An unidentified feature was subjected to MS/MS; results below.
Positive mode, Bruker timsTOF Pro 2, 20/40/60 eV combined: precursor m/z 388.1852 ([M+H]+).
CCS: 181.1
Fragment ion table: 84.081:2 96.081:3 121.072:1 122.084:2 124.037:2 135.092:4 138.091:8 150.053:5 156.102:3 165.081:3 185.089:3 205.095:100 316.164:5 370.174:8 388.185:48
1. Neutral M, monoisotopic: 387.1770
2. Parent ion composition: C18H25F3N3O3+
3. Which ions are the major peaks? 370.174 C18H23F3N3O2+; 316.164 C15H21F3N3O+; 205.095 C9H12F3N2+; 138.091 C8H12NO+; 135.092 C8H11N2+
4. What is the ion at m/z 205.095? C9H12F3N2+
5. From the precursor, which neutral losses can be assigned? H2O (water) to 370.174
6. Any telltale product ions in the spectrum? 84.081 = tetrahydropyridinium (piperidine type)
7. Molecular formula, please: C18H24F3N3O3
8. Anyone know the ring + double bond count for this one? 7
9. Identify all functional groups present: carboxylic acid; amide; piperidine; pyrazole; trifluoromethyl
10. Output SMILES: Cc1nn(CC(F)(F)F)c(C)c1C(C)C(=O)N1CCCC2(CC2C(=O)O)C1
